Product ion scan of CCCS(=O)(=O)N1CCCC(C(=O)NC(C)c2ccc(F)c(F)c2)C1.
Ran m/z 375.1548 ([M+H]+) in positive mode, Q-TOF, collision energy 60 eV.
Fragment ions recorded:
-----
141.052 ... 1.00 "C8H7F2+"
101.039 ... 0.85 "C8H5+"
84.081 ... 0.61 "C5H10N+"
121.045 ... 0.44 "C8H6F+"
91.055 ... 0.19 "C7H7+"
115.036 ... 0.18 "C6H5F2+"
136.043 ... 0.09 "C4H10NO2S+"
139.036 ... 0.09 "C8H5F2+"
-----
